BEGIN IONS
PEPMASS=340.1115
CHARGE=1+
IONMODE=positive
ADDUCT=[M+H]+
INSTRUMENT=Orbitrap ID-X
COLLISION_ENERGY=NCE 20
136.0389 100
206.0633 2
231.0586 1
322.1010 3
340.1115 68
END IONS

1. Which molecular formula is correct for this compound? C18H17N3O2S
2. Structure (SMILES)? Cc1ccc(-c2nc(NC(=O)c3ccc(=O)n(C)c3)sc2C)cc1
